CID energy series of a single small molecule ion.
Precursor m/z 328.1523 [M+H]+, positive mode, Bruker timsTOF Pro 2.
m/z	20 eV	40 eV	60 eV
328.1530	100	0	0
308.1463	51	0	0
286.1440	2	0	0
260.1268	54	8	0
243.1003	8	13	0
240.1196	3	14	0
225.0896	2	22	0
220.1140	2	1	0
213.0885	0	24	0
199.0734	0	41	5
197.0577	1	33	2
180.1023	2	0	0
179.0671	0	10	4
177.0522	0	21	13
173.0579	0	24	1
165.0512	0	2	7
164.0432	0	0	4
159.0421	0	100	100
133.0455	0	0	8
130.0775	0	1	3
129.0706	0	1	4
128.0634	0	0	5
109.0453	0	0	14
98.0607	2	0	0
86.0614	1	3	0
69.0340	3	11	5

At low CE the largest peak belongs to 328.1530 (C17H21F3NO2+); by high CE, 159.0421 (C8H6F3+) is largest.
1. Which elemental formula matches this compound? C17H20F3NO2
2. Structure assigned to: N-({4-[3-(trifluoromethyl)phenyl]oxan-4-yl}methyl)cyclopropanecarboxamide
3. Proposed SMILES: C1(CNC(=O)C2CC2)(c2cccc(C(F)(F)F)c2)CCOCC1
